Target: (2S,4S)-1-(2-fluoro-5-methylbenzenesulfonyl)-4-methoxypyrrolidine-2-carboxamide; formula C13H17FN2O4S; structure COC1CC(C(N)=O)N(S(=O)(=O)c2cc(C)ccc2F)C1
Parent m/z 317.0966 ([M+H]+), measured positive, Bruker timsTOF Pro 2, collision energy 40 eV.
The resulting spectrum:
MZ = [83.030, 107.050, 109.045, 125.041, 137.052, 173.007, 205.034, 240.050, 272.077]
h = [86, 33, 1000, 73, 290, 850, 27, 191, 63]
assignment = ["", "", "C7H6F+", "", "", "C7H6FO2S+", "", "C11H11FNO2S+", "C12H15FNO3S+"]
